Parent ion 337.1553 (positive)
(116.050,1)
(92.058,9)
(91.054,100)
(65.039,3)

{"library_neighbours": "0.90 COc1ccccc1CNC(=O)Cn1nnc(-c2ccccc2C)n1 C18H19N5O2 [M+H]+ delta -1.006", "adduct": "[M+H]+", "neutral_mass": "336.1474", "formula": "C20H20N2O3", "fragments": "91.054 C7H7+", "diagnostic_ions": "91.054 = benzyl/tropylium", "smiles": "CC(CO)NC(=O)c1cn(Cc2ccccc2)c2ccccc2c1=O", "name": "1-benzyl-N-(1-hydroxypropan-2-yl)-4-oxo-1,4-dihydroquinoline-3-carboxamide", "instrument": "Bruker timsTOF Pro 2", "collision_energy": "60 eV", "ccs": "177.7"}
